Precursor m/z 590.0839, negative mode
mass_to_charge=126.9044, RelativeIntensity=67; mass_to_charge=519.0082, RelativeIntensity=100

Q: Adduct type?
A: [M-H]-
Q: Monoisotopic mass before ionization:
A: 591.0913
Q: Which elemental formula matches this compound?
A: C23H26IN7O2S
Q: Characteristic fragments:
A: 126.9044 = iodide
Q: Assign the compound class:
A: Benzene and substituted derivatives / N-phenylureas
Q: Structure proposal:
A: O=C(NCCCNc1nc(Nc2cccc(NC(=O)N3CCCC3)c2)ncc1I)c1cccs1
Q: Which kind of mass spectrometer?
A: Orbitrap ID-X
Q: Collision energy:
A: merged NCE 20/30/60
